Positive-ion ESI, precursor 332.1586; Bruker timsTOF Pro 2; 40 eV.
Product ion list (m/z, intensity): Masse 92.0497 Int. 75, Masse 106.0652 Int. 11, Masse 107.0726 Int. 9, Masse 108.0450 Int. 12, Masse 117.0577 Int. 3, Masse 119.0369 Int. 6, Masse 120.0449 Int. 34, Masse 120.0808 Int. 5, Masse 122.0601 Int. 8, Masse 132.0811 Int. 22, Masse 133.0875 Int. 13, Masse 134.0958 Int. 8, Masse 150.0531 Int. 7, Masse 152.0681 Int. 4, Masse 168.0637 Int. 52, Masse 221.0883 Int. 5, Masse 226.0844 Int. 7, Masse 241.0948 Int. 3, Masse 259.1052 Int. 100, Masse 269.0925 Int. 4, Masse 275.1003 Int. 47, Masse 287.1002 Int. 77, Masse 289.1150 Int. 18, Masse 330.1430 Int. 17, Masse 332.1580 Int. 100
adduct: [M+H]+
neutral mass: 331.1508
precursor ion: C15H21F3N3O2+
fragments: 287.1002 C13H14F3N2O2+, 259.1052 C12H14F3N2O+, 92.0497 C6H6N+
neutral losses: C2H7N (dimethylamine or ethylamine) to 287.1002
formula: C15H20F3N3O2
rdbe: 6
groups: amide; alcohol; tertiary amine; pyridine; piperidine; trifluoromethyl
smiles: CN(C)Cc1ccc(C(=O)N2CCCC(O)(C(F)(F)F)C2)cn1
